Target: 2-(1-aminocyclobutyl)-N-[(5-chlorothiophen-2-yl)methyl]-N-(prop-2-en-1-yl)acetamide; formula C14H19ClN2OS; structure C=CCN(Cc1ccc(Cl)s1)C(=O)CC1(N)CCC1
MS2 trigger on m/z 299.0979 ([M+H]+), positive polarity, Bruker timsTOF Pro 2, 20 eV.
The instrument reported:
130.972 100 = C5H4ClS+
299.099 14 = C14H20ClN2OS+
282.072 11 = C14H17ClNOS+
164.108 6 = C10H14NO+
200.030 6 = C9H11ClNS+
70.065 5 = C4H8N+
263.121 4 = C14H19N2OS+
181.134 3 = C10H17N2O+
81.070 3 = C6H9+
